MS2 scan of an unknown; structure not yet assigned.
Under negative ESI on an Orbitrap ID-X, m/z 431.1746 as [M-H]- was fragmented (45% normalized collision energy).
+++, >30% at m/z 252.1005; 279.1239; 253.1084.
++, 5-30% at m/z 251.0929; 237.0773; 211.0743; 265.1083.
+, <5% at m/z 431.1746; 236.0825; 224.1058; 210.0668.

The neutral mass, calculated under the [M-H]- assumption, is 431.1746 + 1.0073 = 432.1819 Da.
Of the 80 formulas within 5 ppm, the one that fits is C21H28N4O4S (-2.9 ppm, RDBE 10).
How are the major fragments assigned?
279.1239 C16H15N4O-, loss of C5H12O3S
265.1083 C15H13N4O-, loss of C6H14O3S
253.1084 C14H13N4O-, loss of C7H14O3S
251.0929 C14H11N4O-, loss of C7H16O3S
The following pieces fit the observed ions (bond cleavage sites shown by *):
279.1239 *CCOc1cc2nccc(Nc3n[nH]c(C)c3C)c2cc1*
265.1083 *COc1cc2nccc(Nc3n[nH]c(C)c3C)c2cc1*
253.1084 *Oc1cc2nccc(Nc3n[nH]c(C)c3C)c2cc1*
251.0929 *Oc1cc2nccc(Nc3n[nH]c(C)c3C)c2cc1*
The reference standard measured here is RIP2 kinase inhibitor 2, C21H28N4O4S, COCCOc1cc2nccc(Nc3n[nH]c(C)c3C)c2cc1S(=O)(=O)C(C)(C)C.
